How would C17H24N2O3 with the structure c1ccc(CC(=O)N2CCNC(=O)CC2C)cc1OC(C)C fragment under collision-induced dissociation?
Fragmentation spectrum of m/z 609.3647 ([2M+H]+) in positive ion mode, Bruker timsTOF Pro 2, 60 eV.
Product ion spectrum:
abundant, 30-100%: 129.103 [C6H13N2O+]	86.060 [C4H8NO+]	112.076 [C6H10NO+]	149.096 [C10H13O+]	220.133	219.150	177.103 | less abundant, 5-30%: 178.088 [C10H12NO2+]	107.049 [C7H7O+]	111.092 [C6H11N2+]	263.140 [C14H19N2O3+]	245.129	195.114	287.176 | low abundance, 0-5%: 237.159
Ion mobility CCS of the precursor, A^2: 241.4
